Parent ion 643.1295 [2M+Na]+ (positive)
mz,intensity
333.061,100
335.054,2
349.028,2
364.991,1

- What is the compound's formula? C13H12F2N4OS
- Instrument: Bruker timsTOF Pro 2
- Energy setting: stepped 20/40/60 eV
- Collision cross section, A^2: 232.3
